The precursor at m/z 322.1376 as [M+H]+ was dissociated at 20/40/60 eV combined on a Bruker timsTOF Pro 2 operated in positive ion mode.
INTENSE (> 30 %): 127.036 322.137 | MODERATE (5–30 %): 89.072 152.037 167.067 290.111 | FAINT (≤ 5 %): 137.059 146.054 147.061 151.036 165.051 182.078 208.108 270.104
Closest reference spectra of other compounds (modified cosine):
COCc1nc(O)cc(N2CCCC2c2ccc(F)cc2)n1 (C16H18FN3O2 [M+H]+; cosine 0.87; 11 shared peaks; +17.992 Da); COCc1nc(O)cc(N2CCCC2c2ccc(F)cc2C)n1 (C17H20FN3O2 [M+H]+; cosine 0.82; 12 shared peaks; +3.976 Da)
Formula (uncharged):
C16H17F2N3O2
Main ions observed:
290.111 C15H14F2N3O+, 167.067 C10H9F2+, 127.036 C7H5F2+
Structure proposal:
COCc1nc(O)cc(N2CCCC2c2ccc(F)cc2F)n1
Which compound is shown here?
6-[2-(2,4-difluorophenyl)pyrrolidin-1-yl]-2-(methoxymethyl)pyrimidin-4-ol
